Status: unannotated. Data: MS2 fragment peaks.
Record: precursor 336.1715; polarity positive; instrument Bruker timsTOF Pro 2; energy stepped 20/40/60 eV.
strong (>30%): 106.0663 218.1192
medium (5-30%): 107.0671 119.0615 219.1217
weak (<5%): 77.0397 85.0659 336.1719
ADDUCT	[M+H]+
NEUTRAL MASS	335.1634
PRECURSOR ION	C20H22N3O2+
DIAGNOSTIC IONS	77.0397 = phenyl
FORMULA	C20H21N3O2
GROUPS	amide, benzene ring, imidazole
SMILES	O=C(Nc1ccc(Cn2cnc3ccccc32)cc1)C1CCOCC1
